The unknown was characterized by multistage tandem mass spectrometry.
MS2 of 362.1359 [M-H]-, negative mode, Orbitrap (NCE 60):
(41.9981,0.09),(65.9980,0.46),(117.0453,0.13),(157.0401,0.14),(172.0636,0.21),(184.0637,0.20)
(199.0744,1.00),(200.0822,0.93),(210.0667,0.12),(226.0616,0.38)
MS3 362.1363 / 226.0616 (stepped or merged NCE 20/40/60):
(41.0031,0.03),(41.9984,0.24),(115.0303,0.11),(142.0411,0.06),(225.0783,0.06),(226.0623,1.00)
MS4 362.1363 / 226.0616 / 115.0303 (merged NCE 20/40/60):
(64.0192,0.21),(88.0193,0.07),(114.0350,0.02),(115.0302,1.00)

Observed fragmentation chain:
C18H16N7O2-, minus C6H8N4 gives C12H8N3O2-
Question: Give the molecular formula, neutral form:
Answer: C18H17N7O2
Question: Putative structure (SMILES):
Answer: Cc1cc(=O)[nH]c(-c2cccc(NC(=O)c3cn(CCCC#N)nn3)c2)n1
